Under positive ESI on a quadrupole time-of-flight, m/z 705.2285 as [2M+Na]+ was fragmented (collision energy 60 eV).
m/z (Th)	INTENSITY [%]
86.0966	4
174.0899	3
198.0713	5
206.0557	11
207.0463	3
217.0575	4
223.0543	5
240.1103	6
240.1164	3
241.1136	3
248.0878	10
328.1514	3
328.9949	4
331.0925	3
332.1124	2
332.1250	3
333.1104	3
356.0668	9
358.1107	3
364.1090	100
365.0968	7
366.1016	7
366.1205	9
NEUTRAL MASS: 341.1198
FORMULA: C18H19N3O2S
FRAGMENTS: 364.1090 C18H19N3NaO2S+; 240.1103 C12H15N3NaO+
SMILES: Cc1cccc(-c2nc(C(C)C)no2)c1NC(=O)Cc1cccs1
NAME: N-{2-methyl-6-[3-(propan-2-yl)-1,2,4-oxadiazol-5-yl]phenyl}-2-(thiophen-2-yl)acetamide
